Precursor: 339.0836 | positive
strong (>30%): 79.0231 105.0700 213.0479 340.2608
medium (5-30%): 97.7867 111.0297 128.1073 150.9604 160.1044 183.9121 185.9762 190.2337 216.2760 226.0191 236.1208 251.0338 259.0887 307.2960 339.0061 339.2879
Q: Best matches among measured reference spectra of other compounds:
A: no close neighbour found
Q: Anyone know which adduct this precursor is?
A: [M+H]+
Q: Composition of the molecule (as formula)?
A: C15H18N2O3S2
Q: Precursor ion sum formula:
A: C15H19N2O3S2+
Q: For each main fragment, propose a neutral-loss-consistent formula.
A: 259.0887 C14H15N2OS+, 213.0479 C12H9N2S+
Q: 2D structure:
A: CS(=O)(=O)Cc1c(C(=O)N2CCC(N)C2)sc2ccccc12
Q: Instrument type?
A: Bruker timsTOF Pro 2
Q: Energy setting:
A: 20/40/60 eV combined
Q: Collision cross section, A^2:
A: 190.7
